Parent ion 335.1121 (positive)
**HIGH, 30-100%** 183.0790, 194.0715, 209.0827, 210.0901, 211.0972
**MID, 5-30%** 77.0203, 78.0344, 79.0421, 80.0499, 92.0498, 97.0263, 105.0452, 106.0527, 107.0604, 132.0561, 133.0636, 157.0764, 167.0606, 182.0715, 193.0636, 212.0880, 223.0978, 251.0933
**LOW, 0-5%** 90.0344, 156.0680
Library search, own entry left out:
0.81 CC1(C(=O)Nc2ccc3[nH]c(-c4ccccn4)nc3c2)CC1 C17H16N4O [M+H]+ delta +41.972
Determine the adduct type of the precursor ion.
[M+H]+
What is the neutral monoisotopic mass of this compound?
334.1041
What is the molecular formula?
C16H13F3N4O
Elemental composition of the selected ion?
C16H14F3N4O+
Top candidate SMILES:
O=C(CCC(F)(F)F)Nc1ccc2[nH]c(-c3ccccn3)nc2c1
MS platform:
Bruker timsTOF Pro 2
Energy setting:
60 eV
Collision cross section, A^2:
180.1
